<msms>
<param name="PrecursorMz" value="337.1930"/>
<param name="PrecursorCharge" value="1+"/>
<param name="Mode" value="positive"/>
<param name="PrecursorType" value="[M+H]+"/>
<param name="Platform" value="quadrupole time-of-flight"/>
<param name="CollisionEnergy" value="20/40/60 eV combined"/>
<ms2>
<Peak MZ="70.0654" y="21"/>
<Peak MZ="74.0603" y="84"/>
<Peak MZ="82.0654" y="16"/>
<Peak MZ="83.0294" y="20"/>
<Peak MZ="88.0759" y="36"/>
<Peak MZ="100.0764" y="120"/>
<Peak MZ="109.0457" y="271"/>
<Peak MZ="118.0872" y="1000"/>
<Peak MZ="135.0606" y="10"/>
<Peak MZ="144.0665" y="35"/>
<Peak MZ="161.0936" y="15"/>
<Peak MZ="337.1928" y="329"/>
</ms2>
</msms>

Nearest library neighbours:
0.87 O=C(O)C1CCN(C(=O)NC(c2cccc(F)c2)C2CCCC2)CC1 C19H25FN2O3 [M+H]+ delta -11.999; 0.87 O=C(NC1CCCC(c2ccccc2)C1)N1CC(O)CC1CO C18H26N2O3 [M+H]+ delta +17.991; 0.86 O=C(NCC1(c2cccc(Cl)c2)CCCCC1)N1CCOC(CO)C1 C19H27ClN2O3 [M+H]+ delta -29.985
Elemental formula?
C18H25FN2O3
Total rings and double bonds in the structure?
7
Give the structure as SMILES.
O=C(NCC1(c2ccc(F)cc2)CCCC1)N1CCOC(CO)C1
Name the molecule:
N-{[1-(4-fluorophenyl)cyclopentyl]methyl}-2-(hydroxymethyl)morpholine-4-carboxamide
